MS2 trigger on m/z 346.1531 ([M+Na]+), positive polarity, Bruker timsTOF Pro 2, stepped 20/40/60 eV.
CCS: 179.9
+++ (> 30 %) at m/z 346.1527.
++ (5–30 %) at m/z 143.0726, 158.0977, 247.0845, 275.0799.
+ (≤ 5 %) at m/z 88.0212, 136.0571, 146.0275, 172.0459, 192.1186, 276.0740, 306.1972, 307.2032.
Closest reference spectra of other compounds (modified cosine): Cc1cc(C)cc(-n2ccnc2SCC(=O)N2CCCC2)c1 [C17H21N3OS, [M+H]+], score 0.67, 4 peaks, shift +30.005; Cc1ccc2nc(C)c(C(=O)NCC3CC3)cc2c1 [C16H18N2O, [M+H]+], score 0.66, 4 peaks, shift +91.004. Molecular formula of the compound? C19H21N3O2. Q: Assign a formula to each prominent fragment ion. 275.0799 C15H12N2NaO2+, 247.0845 C14H12N2NaO+, 158.0977 C11H12N+, 143.0726 C10H9N+. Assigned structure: O=C(NC(Cc1ccccc1)C(=O)N1CCCC1)c1ccccn1.
